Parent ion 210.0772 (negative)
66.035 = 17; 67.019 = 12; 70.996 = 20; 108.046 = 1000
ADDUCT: [M-H]-
CANDIDATE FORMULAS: C10H13NO4 (+0.1 ppm), C8H15F2NOS (+1.1 ppm), C5H14ClN5O2 (+4.1 ppm)
FORMULA: C10H13NO4
FRAGMENTS: 108.046 C6H6NO-
SMILES: Cc1ccn(CC(C)(O)C(=O)O)c(=O)c1
INSTRUMENT: Orbitrap ID-X
COLLISION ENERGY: NCE 60%
